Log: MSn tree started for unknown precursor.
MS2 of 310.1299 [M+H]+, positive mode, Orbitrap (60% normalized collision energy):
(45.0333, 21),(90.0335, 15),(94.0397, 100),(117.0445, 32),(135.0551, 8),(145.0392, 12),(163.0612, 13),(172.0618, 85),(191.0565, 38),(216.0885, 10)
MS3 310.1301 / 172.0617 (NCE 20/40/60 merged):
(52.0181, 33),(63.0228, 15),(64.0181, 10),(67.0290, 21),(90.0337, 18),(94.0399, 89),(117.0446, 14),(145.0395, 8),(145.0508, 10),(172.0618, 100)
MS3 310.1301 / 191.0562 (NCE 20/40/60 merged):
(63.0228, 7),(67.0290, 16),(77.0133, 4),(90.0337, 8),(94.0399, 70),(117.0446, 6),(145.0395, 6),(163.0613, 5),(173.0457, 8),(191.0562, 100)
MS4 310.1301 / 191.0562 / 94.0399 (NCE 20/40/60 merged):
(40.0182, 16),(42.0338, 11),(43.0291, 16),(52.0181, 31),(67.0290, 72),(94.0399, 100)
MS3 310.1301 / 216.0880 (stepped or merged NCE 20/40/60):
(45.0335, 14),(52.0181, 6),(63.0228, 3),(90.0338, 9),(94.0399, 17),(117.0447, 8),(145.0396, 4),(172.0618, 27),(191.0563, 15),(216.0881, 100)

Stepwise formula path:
C16H16N5O2+, minus C8H10O2 gives C8H6N5+
C16H16N5O2+, minus C6H6O gives C10H10N5O+
Q: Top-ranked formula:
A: C16H15N5O2
Q: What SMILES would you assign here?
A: O=C(NCCOc1ccccc1)c1ccc(-n2cccn2)nn1
